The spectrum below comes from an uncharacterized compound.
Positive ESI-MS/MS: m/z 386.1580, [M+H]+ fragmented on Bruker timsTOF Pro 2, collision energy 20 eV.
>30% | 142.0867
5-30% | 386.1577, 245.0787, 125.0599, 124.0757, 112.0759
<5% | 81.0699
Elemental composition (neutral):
C19H22F3NO4
In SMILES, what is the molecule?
O=C(NC1(c2cccc(OC(F)(F)F)c2)CCOCC1)C1CC12CCOC2
